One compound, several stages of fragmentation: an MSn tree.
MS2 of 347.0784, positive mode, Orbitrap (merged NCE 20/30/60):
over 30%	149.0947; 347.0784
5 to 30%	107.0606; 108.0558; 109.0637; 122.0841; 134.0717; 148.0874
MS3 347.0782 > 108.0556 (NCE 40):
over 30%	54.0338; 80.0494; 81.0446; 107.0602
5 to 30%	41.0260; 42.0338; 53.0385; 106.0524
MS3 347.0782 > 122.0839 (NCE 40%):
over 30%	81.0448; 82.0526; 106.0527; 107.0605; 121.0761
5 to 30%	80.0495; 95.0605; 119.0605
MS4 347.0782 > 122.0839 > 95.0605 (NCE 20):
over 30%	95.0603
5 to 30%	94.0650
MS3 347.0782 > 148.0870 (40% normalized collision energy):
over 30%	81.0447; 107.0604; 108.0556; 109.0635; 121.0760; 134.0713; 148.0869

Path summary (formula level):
C13H14F3N4O2S+ -(C8H8F3NO2S)-> C5H6N3+
C13H14F3N4O2S+ -(C6H4F3N2O2S)-> C7H10N2+ -(C2H3)-> C5H7N2+
C13H14F3N4O2S+ -(C5H4F3NO2S)-> C8H10N3+
{"adduct": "[M+H]+", "formula": "C13H13F3N4O2S", "smiles": "O=S(=O)(Nc1cnc(CC2CC2)nc1)c1c[nH]c(C(F)(F)F)c1"}
